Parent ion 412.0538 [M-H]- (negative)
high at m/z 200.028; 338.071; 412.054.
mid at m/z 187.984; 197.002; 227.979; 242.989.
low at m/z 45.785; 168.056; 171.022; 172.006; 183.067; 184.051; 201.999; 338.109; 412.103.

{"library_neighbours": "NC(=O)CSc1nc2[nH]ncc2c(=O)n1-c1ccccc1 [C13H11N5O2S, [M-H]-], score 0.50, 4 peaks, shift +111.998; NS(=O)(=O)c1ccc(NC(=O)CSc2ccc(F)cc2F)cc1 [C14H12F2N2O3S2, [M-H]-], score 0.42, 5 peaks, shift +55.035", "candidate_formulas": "C20H13ClF5NO (+1.2 ppm), C18H15N5O3S2 (-1.3 ppm), C10H17ClFN9O2S2 (-2.0 ppm), C18H18ClFNO5P (+3.8 ppm); 124 CHNOPSFCl formulas within 5 ppm", "formula": "C18H15N5O3S2", "precursor_ion": "C18H14N5O3S2-", "rdbe": "14", "smiles": "NS(=O)(=O)c1ccc(NC(=O)CSc2nnc3ccc4ccccc4n23)cc1", "instrument": "Orbitrap ID-X", "collision_energy": "NCE 20%"}
